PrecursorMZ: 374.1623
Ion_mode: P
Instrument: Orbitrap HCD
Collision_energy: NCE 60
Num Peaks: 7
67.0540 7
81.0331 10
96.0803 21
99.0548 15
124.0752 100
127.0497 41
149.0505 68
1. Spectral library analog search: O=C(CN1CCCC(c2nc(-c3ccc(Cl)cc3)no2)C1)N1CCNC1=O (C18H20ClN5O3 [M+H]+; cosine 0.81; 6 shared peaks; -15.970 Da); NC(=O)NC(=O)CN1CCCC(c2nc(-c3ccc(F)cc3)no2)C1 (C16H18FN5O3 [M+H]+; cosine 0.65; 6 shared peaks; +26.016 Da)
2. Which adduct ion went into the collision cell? [M+H]+
3. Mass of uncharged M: 373.1550
4. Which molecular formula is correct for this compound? C18H20FN5O3
5. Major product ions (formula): 149.0505 C8H6FN2+, 127.0497 C5H7N2O2+, 124.0752 C7H10NO+
6. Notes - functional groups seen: amide, imide, tertiary amine, urea, benzene ring, piperidine, aryl fluoride
7. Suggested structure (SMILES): O=C(CN1CCCC(c2nc(-c3ccc(F)cc3)no2)C1)N1CCNC1=O
8. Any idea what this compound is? 1-(2-{3-[3-(4-fluorophenyl)-1,2,4-oxadiazol-5-yl]piperidin-1-yl}acetyl)imidazolidin-2-one
